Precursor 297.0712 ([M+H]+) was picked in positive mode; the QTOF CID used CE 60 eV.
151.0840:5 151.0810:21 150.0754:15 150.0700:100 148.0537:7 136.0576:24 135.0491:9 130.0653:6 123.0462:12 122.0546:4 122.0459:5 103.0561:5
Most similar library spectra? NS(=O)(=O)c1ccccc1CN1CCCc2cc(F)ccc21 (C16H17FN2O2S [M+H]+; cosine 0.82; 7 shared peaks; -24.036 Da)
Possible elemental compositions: C8H16F3O6P (+0.9 ppm), C13H10F6O (+1.1 ppm), C8H8F4N6O2 (-1.9 ppm), C13H13FN2O3S (+2.8 ppm), C10H11F3N2O5 (+6.5 ppm); 60 CHNOPSFCl formulas within 10 ppm
Molecular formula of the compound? C13H13FN2O3S
Fragment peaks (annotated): 150.0700 C9H9FN+, 148.0537 C9H7FN+, 130.0653 C9H8N+
Substructure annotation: aniline nitrogen, sulfonamide, benzene ring, aryl fluoride
Give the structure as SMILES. O=S(=O)(Cc1ccon1)N1CCCc2ccc(F)cc21
